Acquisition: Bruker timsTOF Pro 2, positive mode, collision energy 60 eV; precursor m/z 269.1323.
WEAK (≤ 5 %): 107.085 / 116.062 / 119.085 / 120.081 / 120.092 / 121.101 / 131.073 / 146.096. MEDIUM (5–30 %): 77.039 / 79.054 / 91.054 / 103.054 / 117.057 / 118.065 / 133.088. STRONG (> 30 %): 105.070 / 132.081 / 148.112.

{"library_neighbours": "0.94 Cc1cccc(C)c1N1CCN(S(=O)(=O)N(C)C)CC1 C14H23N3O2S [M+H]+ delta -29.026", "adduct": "[M+H]+", "formula": "C13H20N2O2S", "fragments": "148.112 C10H14N+, 133.088 C9H11N+, 132.081 C9H10N+, 118.065 C8H8N+, 105.070 C8H9+", "diagnostic_ions": "77.039 = phenyl", "smiles": "S(C)(=O)(=O)N1CCN(c2cccc(C)c2C)CC1", "name": "1-(2,3-dimethylphenyl)-4-methanesulfonylpiperazine"}
